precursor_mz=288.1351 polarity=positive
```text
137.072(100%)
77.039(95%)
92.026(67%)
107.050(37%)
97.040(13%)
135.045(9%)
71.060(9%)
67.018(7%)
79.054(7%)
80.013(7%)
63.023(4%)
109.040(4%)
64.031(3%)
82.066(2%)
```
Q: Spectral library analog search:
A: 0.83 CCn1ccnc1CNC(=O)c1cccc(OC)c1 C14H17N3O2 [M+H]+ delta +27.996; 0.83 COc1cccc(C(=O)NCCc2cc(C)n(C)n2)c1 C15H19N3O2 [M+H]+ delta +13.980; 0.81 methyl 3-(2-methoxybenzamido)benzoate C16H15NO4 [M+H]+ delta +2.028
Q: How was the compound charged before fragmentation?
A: [M+H]+
Q: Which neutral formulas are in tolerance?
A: C13H22NO4P (-2.9 ppm), C15H17N3O3 (+2.9 ppm), C11H23ClFNO4 (-7.5 ppm), C8H14FN9O2 (+8.3 ppm); 28 CHNOPSFCl formulas within 10 ppm
Q: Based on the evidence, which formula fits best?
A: C15H17N3O3
Q: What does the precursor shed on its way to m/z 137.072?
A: C8H9NO2
Q: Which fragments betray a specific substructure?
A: 135.045 = methylenedioxybenzyl or methoxybenzoyl, 77.039 = phenyl
Q: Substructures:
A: amide, methoxy, benzene ring, pyrazole
Q: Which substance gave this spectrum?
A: 3-methoxy-N-({5H,6H,7H-pyrazolo[3,2-b][1,3]oxazin-2-yl}methyl)benzamide
Q: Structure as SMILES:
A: c1(CNC(=O)c2cccc(OC)c2)cc2n(n1)CCCO2
Q: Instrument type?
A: Bruker timsTOF Pro 2
Q: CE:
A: 60 eV
Q: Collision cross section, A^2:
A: 169.9
